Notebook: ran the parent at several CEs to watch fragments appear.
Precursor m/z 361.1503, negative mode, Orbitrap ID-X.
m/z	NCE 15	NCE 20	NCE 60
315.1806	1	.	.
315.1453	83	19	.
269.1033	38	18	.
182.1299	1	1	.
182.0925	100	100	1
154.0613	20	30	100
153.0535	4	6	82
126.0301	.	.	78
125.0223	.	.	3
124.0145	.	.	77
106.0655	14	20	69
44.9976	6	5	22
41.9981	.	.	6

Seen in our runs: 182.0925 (C8H12N3O2-) tops the low-energy scan, 154.0613 (C6H8N3O2-) tops the high-energy scan.
1. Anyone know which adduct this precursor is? [M+HCOO]-
2. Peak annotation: 315.1453 C16H19N4O3-, 269.1033 C14H13N4O2-, 182.0925 C8H12N3O2-, 154.0613 C6H8N3O2-, 153.0535 C6H7N3O2-, 106.0655 C7H8N-
3. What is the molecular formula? C16H20N4O3
4. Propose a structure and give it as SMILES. CCOc1ncc(NC(=O)Nc2ccccc2C)c(OCC)n1
